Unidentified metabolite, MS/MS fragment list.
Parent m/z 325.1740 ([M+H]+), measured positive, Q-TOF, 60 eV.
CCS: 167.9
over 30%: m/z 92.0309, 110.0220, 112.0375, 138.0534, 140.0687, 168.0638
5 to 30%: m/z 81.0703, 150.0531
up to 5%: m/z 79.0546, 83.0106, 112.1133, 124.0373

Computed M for [M+H]+: 325.1740 - 1.0073 = 324.1667
Formula: C14H23F3N2O3, +2.0 ppm, RDBE 3 (one of 34 candidates at 10 ppm).
Taking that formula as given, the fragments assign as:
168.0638 C6H9F3NO+, loss of C8H15NO2
140.0687 C5H9F3N+, loss of C9H15NO3
138.0534 C5H7F3N+, loss of C9H17NO3
112.0375 C3H5F3N+, loss of C11H19NO3
92.0309 C3H4F2N+, loss of C11H20FNO3
Observed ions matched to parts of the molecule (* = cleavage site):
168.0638 *C1COCCN1CC(F)(F)F
112.0375 *CN(*)CC(F)(F)F
Best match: CN(CC1(O)CCCC1)C(=O)C1COCCN1CC(F)(F)F [C14H23F3N2O3]
